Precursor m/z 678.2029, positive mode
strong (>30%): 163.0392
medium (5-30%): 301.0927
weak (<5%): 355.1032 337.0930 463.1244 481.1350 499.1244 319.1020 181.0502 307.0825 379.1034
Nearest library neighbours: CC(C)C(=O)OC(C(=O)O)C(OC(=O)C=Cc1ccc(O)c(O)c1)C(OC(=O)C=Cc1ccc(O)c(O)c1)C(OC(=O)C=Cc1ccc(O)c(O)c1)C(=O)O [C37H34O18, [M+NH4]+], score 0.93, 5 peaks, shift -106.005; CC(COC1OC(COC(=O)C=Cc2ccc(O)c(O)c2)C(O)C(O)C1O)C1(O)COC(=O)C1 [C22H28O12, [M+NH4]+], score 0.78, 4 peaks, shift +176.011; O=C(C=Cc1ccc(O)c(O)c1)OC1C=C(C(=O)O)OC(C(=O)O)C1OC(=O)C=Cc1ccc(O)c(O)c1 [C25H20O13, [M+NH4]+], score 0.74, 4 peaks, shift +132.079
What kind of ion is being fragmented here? [M+NH4]+
How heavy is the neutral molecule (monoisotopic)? 660.1690
Anyone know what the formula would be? C31H32O16
Rings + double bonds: 16
Name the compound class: Organic acids and derivatives > Carboxylic acids and derivatives > Pentacarboxylic acids and derivatives
Give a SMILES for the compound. CC(O)(CC(=O)O)CC(=O)OC1C(OC(=O)C=Cc2ccc(O)c(O)c2)CC(O)(C(=O)O)CC1OC(=O)C=Cc1ccc(O)c(O)c1
Instrument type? Orbitrap ID-X
Collision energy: NCE 20
